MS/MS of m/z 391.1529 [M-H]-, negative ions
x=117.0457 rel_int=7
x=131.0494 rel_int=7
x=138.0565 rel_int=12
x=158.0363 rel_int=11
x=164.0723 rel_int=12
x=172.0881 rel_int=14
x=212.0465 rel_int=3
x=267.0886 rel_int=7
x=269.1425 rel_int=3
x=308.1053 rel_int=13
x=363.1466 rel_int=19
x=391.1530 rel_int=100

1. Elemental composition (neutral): C20H20N6O3
2. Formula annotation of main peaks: 269.1425 C15H17N4O-, 164.0723 C9H10NO2-, 138.0565 C7H8NO2-, 131.0494 C9H7O-
3. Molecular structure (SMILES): O=C(Nc1cccc(-c2nnnn2C2CC2)c1)C1CCCN1C(=O)c1ccco1
4. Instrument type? Bruker timsTOF Pro 2
5. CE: stepped 20/40/60 eV
6. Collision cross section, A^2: 193.4
